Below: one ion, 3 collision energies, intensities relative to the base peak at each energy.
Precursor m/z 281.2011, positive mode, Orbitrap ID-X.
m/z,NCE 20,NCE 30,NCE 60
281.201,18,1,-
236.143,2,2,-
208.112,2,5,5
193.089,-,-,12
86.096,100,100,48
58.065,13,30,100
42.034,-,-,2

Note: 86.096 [C5H12N+] is the top peak at low CE, replaced by 58.065 [C3H8N+] once the energy is high.
Question: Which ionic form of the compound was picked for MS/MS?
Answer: [M+H]+
Question: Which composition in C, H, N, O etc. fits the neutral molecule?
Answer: C19H24N2
Question: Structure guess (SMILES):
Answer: CN(C)CCCN1c2ccccc2CCc2ccccc21
Question: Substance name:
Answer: imipramine
